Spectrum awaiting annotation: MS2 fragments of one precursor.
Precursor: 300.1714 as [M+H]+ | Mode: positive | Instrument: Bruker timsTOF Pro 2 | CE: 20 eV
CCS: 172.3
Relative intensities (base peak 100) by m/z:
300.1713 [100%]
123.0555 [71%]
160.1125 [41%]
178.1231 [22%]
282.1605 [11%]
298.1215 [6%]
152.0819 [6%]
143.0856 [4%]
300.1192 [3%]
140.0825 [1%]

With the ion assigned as [M+H]+, the free molecule has mass 300.1714 - 1.0073 = 299.1641.
How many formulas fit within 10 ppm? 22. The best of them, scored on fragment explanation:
C14H22FN3O3 -1.3 ppm, 87%
C17H21N3O2 +2.5 ppm, 97%
C10H18FN9O +7.7 ppm, 90%
C14H25N3O2S -8.8 ppm, 87%
Scoring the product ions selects C17H21N3O2 (mass error +2.5 ppm, RDBE 9).
Fragment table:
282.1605 C17H20N3O+, loss of water (H2O)
178.1231 C11H16NO+, loss of C6H6N2O
160.1125 C11H14N+, loss of C6H8N2O2
152.0819 C7H10N3O+, loss of C10H12O
123.0555 C6H7N2O+, loss of C11H15NO
Substructures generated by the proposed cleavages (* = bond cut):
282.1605 *CC1(c2ccccc2)CCN(C(=O)c2n[nH]c(C)c2C)C1
178.1231 *N1CCC(CO)(c2ccccc2)C1
160.1125 *CC1(c2ccccc2)CCN(*)C1
123.0555 *C(=O)c1n[nH]c(C)c1C
Final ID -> Cc1[nH]nc(C(=O)N2CCC(CO)(c3ccccc3)C2)c1C | C17H21N3O2
Note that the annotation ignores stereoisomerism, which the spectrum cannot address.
